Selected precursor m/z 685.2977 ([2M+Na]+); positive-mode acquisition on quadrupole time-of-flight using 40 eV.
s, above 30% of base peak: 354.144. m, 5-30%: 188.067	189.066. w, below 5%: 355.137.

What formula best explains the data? C17H21N3O4. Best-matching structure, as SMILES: COc1cc(C)ccc1C(=O)NC(C)(C)c1ncc(OC)c(=O)[nH]1.
